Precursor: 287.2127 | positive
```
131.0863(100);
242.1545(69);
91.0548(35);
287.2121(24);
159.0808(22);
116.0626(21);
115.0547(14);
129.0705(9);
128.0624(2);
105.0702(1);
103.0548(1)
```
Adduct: [M+H]+
Formula: C18H26N2O
Precursor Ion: C18H27N2O+
Fragments: 242.1545 C16H20NO+, 159.0808 C11H11O+, 131.0863 C10H11+, 129.0705 C10H9+, 116.0626 C9H8+, 115.0547 C9H7+, 91.0548 C7H7+
Neutral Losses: C2H7N (dimethylamine or ethylamine) to 242.1545
Name: N-[2-cyclopropyl-2-(dimethylamino)ethyl]-1-(3-methylphenyl)cyclopropane-1-carboxamide
Smiles: Cc1cccc(C2(C(=O)NCC(C3CC3)N(C)C)CC2)c1
Instrument: Bruker timsTOF Pro 2
Collision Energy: stepped 20/40/60 eV
Ccs: 174.2
